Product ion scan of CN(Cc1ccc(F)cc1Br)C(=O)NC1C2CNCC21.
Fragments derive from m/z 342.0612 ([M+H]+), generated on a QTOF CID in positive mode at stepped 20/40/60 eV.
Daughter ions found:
82.0655 / 6 = C5H8N+ | 107.0304 / 4 = C7H4F+ | 108.0376 / 13 = C7H5F+ | 125.0716 / 28 = C6H9N2O+ | 186.9562 / 100 = C7H5BrF+ | 217.9975 / 11 = C8H10BrFN+ | 313.0333 / 4 = C13H15BrFN2O+
Ion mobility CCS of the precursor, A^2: 165.4
